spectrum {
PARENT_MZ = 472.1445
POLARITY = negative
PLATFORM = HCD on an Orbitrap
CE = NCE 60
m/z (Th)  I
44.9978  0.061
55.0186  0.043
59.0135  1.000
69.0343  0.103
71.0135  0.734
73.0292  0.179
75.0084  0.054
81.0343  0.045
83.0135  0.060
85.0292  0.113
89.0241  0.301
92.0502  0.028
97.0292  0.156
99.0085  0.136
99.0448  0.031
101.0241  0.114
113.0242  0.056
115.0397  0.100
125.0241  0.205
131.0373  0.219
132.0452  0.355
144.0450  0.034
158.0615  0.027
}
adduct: [M+HCOO]-
fragments: 132.0452 C8H6NO-, 131.0373 C8H5NO-, 89.0241 C3H5O3-, 71.0135 C3H3O2-, 59.0135 C2H3O2-
diagnostic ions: 59.0135 = acetate or sugar cross-ring ion
formula: C19H25NO10
rdbe: 8
groups: alcohol, glycoside, benzene ring, indole
smiles: OCC1(O)COC(OCC2OC(Oc3c[nH]c4ccccc34)C(O)C(O)C2O)C1O
